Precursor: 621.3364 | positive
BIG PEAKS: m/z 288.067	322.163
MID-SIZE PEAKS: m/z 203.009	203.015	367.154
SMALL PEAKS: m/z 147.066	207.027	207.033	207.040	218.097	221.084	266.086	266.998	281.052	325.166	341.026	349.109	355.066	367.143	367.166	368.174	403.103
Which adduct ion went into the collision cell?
[2M+Na]+
Give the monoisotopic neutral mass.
299.1733
Which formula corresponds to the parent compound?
C15H25NO5
What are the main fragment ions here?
322.163 C15H25NNaO5+
What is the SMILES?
CCC(OC1CCCCC1)C(=O)N1CCOC(C(=O)O)C1
Which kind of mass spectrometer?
Bruker timsTOF Pro 2
Collision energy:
40 eV
CCS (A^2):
235.4
